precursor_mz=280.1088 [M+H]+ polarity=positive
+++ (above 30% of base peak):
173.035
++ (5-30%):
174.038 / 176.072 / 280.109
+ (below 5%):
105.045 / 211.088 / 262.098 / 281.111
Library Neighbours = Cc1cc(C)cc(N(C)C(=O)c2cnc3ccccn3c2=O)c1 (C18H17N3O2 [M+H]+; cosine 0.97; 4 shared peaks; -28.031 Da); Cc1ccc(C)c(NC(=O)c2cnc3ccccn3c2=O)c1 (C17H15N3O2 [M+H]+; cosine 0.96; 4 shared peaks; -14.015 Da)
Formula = C16H13N3O2
Precursor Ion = C16H14N3O2+
Fragments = 173.035 C9H5N2O2+
Smiles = Cc1ccccc1NC(=O)c1cnc2ccccn2c1=O
Instrument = Bruker timsTOF Pro 2
Collision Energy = 20 eV
Ccs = 159.0
